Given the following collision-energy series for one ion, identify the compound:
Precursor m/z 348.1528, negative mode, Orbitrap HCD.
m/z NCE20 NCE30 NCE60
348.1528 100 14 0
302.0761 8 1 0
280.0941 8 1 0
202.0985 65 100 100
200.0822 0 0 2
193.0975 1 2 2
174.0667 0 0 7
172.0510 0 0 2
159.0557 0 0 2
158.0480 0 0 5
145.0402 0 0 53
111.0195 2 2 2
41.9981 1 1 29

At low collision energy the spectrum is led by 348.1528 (C18H20F2N3O2-); at high energy, 202.0985 (C11H12N3O-) takes over.
1. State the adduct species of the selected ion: [M-H]-
2. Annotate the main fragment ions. 202.0985 C11H12N3O-, 145.0402 C8H5N2O-, 41.9981 CNO-
3. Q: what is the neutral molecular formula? C18H21F2N3O2
4. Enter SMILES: C(=O)(C1CCC(F)(F)CC1)N(CC)Cc1nc2ccccc2c(=O)[nH]1
